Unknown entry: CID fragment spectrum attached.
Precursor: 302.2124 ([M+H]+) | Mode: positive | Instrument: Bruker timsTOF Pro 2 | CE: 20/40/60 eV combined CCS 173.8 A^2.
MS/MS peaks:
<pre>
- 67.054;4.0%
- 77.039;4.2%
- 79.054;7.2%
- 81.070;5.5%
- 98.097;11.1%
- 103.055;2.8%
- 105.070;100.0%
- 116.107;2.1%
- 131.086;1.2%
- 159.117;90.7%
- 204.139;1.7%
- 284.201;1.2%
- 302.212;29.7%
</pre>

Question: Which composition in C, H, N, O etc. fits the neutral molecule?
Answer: C19H27NO2
Question: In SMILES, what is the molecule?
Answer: Cc1cccc(C2(C(=O)NC3CCC(CO)C3)CCCC2)c1
Question: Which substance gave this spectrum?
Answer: N-[(1S,3R)-3-(hydroxymethyl)cyclopentyl]-1-(3-methylphenyl)cyclopentane-1-carboxamide
